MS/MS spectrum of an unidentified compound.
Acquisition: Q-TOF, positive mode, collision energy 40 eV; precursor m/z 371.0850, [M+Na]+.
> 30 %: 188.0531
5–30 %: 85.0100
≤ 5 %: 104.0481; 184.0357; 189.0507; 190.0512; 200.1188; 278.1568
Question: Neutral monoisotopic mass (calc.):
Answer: 348.0966
Question: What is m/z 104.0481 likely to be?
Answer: C5H7NNa+
Question: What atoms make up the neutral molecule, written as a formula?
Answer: C17H20N2O2S2
Question: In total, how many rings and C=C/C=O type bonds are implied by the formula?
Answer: 9
Question: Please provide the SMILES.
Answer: Cc1nc(-c2ccccc2)sc1CS(=O)(=O)CCC(C)(C)C#N
